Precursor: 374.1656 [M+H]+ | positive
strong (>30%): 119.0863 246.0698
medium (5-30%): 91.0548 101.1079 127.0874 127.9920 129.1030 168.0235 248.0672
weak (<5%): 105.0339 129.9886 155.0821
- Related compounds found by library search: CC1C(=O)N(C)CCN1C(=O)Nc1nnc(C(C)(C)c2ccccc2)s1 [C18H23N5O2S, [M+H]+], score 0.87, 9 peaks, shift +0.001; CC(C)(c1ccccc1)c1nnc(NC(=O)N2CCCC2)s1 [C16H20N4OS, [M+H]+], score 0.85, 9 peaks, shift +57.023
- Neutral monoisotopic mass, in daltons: 373.1572
- Candidate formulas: C13H27NO11 (-0.2 ppm), C18H23N5O2S (+2.9 ppm), C16H22F3N5S (+9.4 ppm); 75 CHNOPSFCl formulas within 10 ppm
- What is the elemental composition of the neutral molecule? C18H23N5O2S
- Degrees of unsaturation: 10
- Any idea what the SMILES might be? CN1CCCN(C(=O)Nc2nnc(C(C)(C)c3ccccc3)s2)CC1=O
- Which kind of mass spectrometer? Bruker timsTOF Pro 2
- CE: 40 eV
- CCS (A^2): 190.7
